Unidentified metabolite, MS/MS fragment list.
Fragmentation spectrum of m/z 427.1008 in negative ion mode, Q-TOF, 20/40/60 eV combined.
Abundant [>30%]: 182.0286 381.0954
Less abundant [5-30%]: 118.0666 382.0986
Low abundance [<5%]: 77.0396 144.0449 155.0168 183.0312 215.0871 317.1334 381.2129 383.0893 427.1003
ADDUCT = [M+HCOO]-
PRECURSOR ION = C18H23N2O6S2-
NEUTRAL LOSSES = CH2O2 (formic acid from the adduct) to 381.0954
FORMULA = C17H22N2O4S2
RDBE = 8
SMILES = O=S1(=O)CC(NC(=O)NC2CCOC3(CCSC3)C2)c2ccccc21
